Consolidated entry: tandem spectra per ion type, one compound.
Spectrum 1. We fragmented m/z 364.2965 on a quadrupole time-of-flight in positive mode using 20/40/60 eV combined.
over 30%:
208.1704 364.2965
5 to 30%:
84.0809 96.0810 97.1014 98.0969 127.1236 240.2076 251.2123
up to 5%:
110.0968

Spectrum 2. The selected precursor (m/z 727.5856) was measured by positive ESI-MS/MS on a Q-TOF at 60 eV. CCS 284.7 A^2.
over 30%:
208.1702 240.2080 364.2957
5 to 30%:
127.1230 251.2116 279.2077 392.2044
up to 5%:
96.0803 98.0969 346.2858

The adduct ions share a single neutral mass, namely 363.2892 from 364.2965 as [M+H]+; 363.2892 from 727.5856 as [2M+H]+.
Which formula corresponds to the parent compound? C21H37N3O2
Which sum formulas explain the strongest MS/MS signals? from the [2M+H]+ precursor, 364.2957 C21H38N3O2+, 279.2077 C16H27N2O2+, 251.2116 C15H27N2O+, 240.2080 C13H26N3O+, 208.1702 C13H22NO+
Which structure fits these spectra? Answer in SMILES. CC1CN(C(=O)CC2CCCCC2)CC1CNCC(=O)NCC1CCC1
